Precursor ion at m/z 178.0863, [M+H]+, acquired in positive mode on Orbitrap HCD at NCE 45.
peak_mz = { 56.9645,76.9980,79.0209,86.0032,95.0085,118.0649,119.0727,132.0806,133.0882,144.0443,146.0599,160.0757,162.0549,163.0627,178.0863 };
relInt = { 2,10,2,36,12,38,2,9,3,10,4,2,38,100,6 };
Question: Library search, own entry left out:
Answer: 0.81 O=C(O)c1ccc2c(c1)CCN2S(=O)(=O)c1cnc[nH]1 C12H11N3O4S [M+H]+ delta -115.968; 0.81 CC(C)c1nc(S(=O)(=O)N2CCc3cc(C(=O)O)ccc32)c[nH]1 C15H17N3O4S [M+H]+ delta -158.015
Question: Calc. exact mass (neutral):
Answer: 177.0790
Question: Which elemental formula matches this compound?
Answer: C10H11NO2
Question: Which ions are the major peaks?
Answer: 163.0627 C9H9NO2+; 162.0549 C9H8NO2+; 118.0649 C8H8N+
Question: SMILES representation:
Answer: CN1CCc2cc(C(=O)O)ccc21
